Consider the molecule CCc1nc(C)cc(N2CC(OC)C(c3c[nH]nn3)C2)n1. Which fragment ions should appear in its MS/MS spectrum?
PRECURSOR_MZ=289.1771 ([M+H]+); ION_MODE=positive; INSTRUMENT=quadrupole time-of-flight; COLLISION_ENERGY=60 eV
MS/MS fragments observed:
# tall, above 30% of base peak
121.0766, 150.1028, 162.1031
# medium, 5-30%
80.0495, 82.0526, 83.0604, 92.0501, 94.0653, 95.0608, 106.0656, 107.0606, 133.0764, 136.0876, 138.1033, 188.1187, 190.1344
CCS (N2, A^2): 171.4
